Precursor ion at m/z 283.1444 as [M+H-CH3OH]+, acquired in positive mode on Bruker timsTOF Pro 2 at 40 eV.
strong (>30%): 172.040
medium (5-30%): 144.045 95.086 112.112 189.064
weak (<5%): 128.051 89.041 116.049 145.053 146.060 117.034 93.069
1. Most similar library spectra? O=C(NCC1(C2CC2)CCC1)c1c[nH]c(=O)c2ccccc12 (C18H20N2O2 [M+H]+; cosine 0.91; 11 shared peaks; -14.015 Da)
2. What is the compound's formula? C18H22N2O3
3. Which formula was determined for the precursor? C17H19N2O2+
4. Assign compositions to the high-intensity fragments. 172.040 C10H6NO2+; 144.045 C9H6NO+; 95.086 C7H11+
5. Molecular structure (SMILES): COC1(CNC(=O)c2c[nH]c(=O)c3ccccc23)CCCCC1
